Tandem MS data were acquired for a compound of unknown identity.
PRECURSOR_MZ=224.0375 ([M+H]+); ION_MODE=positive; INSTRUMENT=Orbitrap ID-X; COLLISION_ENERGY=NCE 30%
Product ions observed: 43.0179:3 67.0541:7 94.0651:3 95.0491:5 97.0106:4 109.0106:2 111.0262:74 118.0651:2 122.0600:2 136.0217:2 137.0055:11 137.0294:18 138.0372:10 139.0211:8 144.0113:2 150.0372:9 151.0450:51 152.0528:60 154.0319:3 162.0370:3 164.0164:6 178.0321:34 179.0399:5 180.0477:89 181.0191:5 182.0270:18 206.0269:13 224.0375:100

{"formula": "C10H9NO3S", "rdbe": "7", "smiles": "Cc1nc(-c2cc(C(=O)O)oc2C)cs1", "name": "5-methyl-4-(2-methyl-1,3-thiazol-4-yl)furan-2-carboxylic acid"}
